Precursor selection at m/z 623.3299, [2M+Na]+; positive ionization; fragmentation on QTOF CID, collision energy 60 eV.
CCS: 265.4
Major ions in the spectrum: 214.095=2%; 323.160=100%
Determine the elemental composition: C15H20N6O
What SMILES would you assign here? C1CCC(n2ccc(C(=O)NCc3nncn3C3CC3)n2)C1
